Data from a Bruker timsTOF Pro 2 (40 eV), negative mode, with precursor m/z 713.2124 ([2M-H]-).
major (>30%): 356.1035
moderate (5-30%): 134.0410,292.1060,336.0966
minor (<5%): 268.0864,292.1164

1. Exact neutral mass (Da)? 357.1100
2. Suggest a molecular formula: C16H15F4N3O2
3. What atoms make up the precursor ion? C32H29F8N6O4-
4. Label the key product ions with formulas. 336.0966 C16H13F3N3O2-; 292.1060 C15H13F3N3-
5. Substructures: carboxylic acid; tertiary amine; benzene ring; pyrrolidine; pyrazole; trifluoromethyl; aryl fluoride
6. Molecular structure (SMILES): C(c1ccn(-c2ccc(F)cc2)n1)N1CC(C(=O)O)C(C(F)(F)F)C1
